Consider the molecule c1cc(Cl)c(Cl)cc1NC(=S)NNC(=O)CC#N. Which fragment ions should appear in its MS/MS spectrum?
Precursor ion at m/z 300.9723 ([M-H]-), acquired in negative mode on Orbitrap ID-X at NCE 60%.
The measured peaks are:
intense at m/z 184.9675.
moderate at m/z 148.9910,98.0356 [C3H4N3O-],72.9862 [CHN2S-],57.9752 [CNS-],57.0090 [CHN2O-].
faint at m/z 113.0143,65.9981 [C3NO-].
